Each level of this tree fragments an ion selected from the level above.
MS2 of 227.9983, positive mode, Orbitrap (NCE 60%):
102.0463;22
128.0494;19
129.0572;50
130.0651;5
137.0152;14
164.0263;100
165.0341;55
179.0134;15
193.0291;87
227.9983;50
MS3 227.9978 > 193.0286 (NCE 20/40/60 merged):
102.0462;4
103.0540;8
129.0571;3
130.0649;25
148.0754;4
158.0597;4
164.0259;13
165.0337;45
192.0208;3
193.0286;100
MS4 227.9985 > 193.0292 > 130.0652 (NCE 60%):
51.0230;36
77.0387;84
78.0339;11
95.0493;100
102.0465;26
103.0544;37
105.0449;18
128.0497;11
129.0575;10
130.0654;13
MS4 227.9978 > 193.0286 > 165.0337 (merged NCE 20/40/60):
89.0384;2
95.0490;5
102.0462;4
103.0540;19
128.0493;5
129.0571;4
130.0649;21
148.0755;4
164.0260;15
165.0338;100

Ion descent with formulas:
C10H8Cl2NO+ -(Cl)-> C10H8ClNO+ -(CClO)-> C9H8N+
C10H8Cl2NO+ -(Cl)-> C10H8ClNO+ -(CO)-> C9H8ClN+
Which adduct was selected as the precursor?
[M+H]+
Best-fit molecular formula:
C10H7Cl2NO
Write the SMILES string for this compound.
Cc1ccc2c(Cl)cc(Cl)c(O)c2n1
Can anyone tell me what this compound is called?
Chlorquinaldol
